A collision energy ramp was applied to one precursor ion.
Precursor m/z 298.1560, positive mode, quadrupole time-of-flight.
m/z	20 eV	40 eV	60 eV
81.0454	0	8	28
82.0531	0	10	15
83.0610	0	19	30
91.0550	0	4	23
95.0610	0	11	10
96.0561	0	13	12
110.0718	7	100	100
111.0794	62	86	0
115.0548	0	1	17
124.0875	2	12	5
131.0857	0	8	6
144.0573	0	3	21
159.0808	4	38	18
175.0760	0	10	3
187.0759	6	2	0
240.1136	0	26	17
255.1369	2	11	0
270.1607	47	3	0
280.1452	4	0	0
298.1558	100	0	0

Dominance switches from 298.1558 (C17H20N3O2+) to 110.0718 (C5H8N3+) across the collision energy range.
ADDUCT	[M+H]+
FRAGMENTS	270.1607 C16H20N3O+, 240.1136 C14H14N3O+, 175.0760 C11H11O2+, 159.0808 C11H11O+, 124.0875 C6H10N3+, 115.0548 C9H7+, 110.0718 C5H8N3+, 96.0561 C4H6N3+
FORMULA	C17H19N3O2
SMILES	CCc1ccc2c(CN(C)c3ccn(C)n3)cc(=O)oc2c1
